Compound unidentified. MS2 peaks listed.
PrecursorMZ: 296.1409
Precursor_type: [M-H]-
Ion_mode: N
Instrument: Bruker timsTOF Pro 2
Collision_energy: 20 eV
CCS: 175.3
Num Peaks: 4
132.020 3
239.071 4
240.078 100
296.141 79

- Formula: C17H19N3O2
- What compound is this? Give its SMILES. COc1cccc(C(=O)Nc2cc(C#N)cn2C(C)(C)C)c1
